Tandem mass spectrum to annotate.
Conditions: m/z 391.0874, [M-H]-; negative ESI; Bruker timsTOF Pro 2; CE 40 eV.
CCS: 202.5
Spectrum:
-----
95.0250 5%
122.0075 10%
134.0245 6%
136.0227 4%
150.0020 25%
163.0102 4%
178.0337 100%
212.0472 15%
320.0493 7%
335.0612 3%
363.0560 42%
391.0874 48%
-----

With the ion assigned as [M-H]-, the free molecule has mass 391.0874 + 1.0073 = 392.0947.
Accurate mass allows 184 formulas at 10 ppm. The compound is C20H16N4O3S (+0.9 ppm, 15 rings plus double bonds).
Key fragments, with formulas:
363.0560 C18H11N4O3S-, loss of ethylene (C2H4)
320.0493 C17H10N3O2S-, loss of C3H5NO
212.0472 C11H6N3O2-, loss of C9H9NOS
178.0337 C9H8NOS-, loss of C11H7N3O2
150.0020 C7H4NOS-, loss of C13H11N3O2
136.0227 C7H6NS-, loss of C13H9N3O3
134.0245 C7H4NO2-, loss of C13H11N3OS
122.0075 C6H4NS-, loss of C14H11N3O3
95.0250 C4H3N2O-, loss of C16H12N2O2S
Which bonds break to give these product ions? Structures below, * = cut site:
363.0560 *Sc1ccc(C(=O)Nc2cccc(Oc3cnccn3)c2)cc1NC(*)=O
320.0493 *Sc1ccc(C(=O)Nc2cccc(Oc3cnccn3)c2)cc1*
212.0472 *C(=O)Nc1cccc(Oc2cnccn2)c1
178.0337 *c1ccc2c(c1)NC(=O)CCS2
Best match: 4-oxo-N-[3-(pyrazin-2-yloxy)phenyl]-2,3,4,5-tetrahydro-1,5-benzothiazepine-7-carboxamide (C20H16N4O3S), SMILES O=C1CCSc2ccc(C(=O)Nc3cccc(Oc4cnccn4)c3)cc2N1
Closely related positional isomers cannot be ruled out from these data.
